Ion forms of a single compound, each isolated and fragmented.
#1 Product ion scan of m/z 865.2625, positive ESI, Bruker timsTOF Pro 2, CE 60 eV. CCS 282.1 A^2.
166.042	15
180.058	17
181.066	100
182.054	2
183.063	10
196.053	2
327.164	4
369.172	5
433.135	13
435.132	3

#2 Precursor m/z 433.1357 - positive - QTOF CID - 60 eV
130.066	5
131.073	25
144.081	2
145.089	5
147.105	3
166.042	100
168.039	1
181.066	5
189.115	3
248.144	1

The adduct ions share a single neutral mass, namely 432.1276 from 865.2625 as [2M+H]+, 432.1284 from 433.1357 as [M+H]+.
FORMULA: C22H25ClN2O3S
FRAGMENTS: from the [M+H]+ precursor, 166.042 C9H9ClN+; 145.089 C10H11N+; 131.073 C9H9N+; 130.066 C9H8N+
SMILES: CC(=O)N1CCc2ccc(S(=O)(=O)N3CC(C)(C)c4c(Cl)cccc43)cc2CC1
